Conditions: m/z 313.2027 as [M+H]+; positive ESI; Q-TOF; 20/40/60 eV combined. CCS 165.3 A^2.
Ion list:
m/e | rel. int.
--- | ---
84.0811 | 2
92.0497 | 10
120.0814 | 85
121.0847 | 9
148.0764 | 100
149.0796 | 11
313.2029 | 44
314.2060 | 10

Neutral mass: 312.1950
Formula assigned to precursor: C18H25N4O+
Can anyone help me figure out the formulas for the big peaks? 148.0764 C9H10NO+, 120.0814 C8H10N+, 92.0497 C6H6N+
Can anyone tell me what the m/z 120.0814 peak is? C8H10N+
Q: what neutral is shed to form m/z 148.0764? C9H15N3
Identify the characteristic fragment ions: 84.0811 = tetrahydropyridinium (piperidine type)
Chemical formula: C18H24N4O
How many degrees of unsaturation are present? 9
Structural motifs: amide, pyridine, piperidine, imidazole
Name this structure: 1-[3-(2-methyl-1H-imidazol-1-yl)piperidin-1-yl]-4-(pyridin-2-yl)butan-1-one
Suggested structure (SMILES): Cc1nccn1C1CCCN(C(=O)CCCc2ccccn2)C1
